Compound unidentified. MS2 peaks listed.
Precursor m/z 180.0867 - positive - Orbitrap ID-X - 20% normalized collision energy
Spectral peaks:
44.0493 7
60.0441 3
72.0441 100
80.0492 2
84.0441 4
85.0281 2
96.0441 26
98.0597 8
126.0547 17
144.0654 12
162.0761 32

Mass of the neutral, [M+H]+ basis: 180.0867 - 1.0073 = 179.0794 Da
Searched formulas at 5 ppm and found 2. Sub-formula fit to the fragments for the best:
C6H13NO5 +0.3 ppm, 66%
C7H17NS2 -4.6 ppm, 3%
m/z 72.0441 fits C6H13NO5 (as C3H6NO+) and rules out C7H17NS2.
The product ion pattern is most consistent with C6H13NO5 (mass error +0.3 ppm, RDBE 1).
Breaking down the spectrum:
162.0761 C6H12NO4+, loss of water (H2O)
144.0654 C6H10NO3+, loss of two waters (H4O2)
126.0547 C6H8NO2+, loss of H6O3
98.0597 C5H8NO+, loss of CH6O4
96.0441 C5H6NO+, loss of CH8O4
72.0441 C3H6NO+, loss of C3H8O4
44.0493 C2H6N+, loss of C4H8O5
Class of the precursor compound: Carbohydrates and carbohydrate conjugates
Known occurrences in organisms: Escherichia coli
So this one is D-Galactosamine, C6H13NO5, with SMILES NC1C(O)OC(CO)C(O)C1O.
